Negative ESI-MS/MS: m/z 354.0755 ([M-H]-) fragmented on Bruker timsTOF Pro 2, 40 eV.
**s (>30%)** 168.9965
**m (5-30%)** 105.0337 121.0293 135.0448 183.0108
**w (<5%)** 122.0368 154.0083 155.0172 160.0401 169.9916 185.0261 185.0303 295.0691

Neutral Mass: 355.0838
Precursor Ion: C14H16N3O6S-
Fragments: 183.0108 C8H7O3S-; 168.9965 C7H5O3S-; 155.0172 C7H7O2S-; 135.0448 C8H7O2-; 121.0293 C7H5O2-; 105.0337 C7H5O-
Formula: C14H17N3O6S
Rdbe: 8
Groups: carboxylic acid; methoxy; sulfonamide; benzene ring; pyrazole
Name: 2-{2-methoxy-5-[(3-methoxy-1-methyl-1H-pyrazol-4-yl)sulfamoyl]phenyl}acetic acid
Smiles: COc1ccc(S(=O)(=O)Nc2cn(C)nc2OC)cc1CC(=O)O
